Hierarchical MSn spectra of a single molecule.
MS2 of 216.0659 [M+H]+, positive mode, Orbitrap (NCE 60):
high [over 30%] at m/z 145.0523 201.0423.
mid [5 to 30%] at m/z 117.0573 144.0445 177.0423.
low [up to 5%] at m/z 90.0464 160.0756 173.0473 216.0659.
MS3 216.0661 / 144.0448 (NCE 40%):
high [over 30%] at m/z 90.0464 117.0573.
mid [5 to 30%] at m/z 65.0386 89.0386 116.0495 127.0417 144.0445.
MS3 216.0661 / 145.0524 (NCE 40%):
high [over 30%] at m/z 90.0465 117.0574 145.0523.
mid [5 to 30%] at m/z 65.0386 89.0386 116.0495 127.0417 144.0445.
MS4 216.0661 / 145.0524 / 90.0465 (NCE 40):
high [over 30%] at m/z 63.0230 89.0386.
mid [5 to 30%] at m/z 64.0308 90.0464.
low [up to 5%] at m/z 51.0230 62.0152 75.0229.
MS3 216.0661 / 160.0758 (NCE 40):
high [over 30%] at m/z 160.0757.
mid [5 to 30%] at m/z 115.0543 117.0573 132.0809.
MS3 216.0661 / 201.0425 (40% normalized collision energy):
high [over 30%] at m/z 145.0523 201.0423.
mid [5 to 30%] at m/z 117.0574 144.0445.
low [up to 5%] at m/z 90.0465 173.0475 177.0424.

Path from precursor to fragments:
C12H10NO3+, minus C2O2 gives C10H10NO+
C12H10NO3+, minus CH3 gives C11H7NO3+
Question: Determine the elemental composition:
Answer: C12H9NO3
Question: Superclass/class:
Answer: Quinolines and derivatives / Furanoquinolines
Question: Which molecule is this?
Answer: Robustine
Question: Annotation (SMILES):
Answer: COc1c2ccoc2nc2c(O)cccc12
Question: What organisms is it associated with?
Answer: Zanthoxylum simulans, Zanthoxylum avicennae and others
